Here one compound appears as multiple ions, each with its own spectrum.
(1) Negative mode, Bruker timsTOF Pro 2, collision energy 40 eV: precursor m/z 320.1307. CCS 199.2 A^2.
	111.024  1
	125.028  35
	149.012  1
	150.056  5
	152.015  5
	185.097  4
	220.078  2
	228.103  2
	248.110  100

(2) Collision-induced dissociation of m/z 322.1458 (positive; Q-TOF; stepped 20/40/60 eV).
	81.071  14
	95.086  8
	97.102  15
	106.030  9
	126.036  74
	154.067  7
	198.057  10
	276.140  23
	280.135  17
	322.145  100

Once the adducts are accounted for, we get 321.1380 from 320.1307 as [M-H]-; 321.1385 from 322.1458 as [M+H]+.
1. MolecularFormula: C17H20FNO4
2. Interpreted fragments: from the [M+H]+ precursor, 280.135 C15H19FNO3+, 276.140 C16H19FNO2+, 126.036 C6H5FNO+, 97.102 C7H13+, 81.071 C6H9+
3. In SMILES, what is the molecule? C1C=C(CC(=O)Nc2ccc(OC(C)C(=O)O)c(F)c2)CCC1
